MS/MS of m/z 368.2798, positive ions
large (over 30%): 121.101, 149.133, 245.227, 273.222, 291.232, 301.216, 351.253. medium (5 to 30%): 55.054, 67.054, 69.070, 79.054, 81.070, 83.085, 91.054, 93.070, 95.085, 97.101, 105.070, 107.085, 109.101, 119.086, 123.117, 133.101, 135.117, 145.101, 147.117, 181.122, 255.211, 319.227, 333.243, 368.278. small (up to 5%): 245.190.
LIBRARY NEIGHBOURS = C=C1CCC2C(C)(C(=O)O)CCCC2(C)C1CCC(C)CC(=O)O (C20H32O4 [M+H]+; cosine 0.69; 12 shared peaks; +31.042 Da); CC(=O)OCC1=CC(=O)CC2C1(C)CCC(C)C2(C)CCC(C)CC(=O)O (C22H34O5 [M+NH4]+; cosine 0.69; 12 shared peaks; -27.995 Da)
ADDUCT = [M+NH4]+
FORMULA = C21H34O4
CLASS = Prenol lipids / Diterpenoids
NAME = 1-Naphthalenepentanoic acid, decahydro-5-(methoxycarbonyl)-beta,5,8a-trimethyl-2-methylene-
SMILES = C(C(=O)O)C(C)CCC1C(=C)CCC2C(C)(C(=O)OC)CCCC12C
INSTRUMENT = Orbitrap ID-X, MSn scans merged into one pseudo-MS2
COLLISION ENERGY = NCE 15/20/40/60 merged
